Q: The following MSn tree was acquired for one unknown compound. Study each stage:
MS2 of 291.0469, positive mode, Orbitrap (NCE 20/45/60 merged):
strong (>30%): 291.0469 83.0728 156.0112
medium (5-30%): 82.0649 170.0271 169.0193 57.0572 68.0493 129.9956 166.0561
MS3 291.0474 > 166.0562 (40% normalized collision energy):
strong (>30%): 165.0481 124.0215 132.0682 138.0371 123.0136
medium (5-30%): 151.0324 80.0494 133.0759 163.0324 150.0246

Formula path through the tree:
C10H15N2O4S2+ -(C2H5O4S)-> C8H10N2S+
{"adduct": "[M+H]+", "formula": "C10H14N2O4S2", "smiles": "CS(=O)(=O)N1CCC(c2ncc(C(=O)O)s2)CC1"}
